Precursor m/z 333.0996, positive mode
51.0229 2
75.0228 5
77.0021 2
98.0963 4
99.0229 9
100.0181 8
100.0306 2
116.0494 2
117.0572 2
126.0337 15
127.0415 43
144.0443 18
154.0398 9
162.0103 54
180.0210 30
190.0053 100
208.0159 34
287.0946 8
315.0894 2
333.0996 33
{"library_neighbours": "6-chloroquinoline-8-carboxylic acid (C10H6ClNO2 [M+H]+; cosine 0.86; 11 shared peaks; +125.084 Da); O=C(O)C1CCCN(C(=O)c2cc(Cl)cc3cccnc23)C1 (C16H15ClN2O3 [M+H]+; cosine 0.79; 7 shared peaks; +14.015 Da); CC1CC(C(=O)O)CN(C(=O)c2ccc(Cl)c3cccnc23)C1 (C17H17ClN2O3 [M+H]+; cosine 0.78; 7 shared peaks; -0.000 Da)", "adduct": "[M+H]+", "formula": "C17H17ClN2O3", "fragments": "287.0946 C16H16ClN2O+, 190.0053 C10H5ClNO+, 162.0103 C9H5ClN+, 127.0415 C9H5N+, 126.0337 C9H4N+", "smiles": "C1CCC(C)(C(=O)O)CN1C(=O)c1ccc(Cl)c2cccnc12", "instrument": "Orbitrap ID-X, MSn scans merged into one pseudo-MS2", "collision_energy": "merged NCE 20/30/40/60"}
